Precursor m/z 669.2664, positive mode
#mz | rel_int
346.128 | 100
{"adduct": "[2M+Na]+", "formula": "C17H17N5O2", "instrument": "Bruker timsTOF Pro 2", "collision_energy": "40 eV", "ccs": "259.3"}
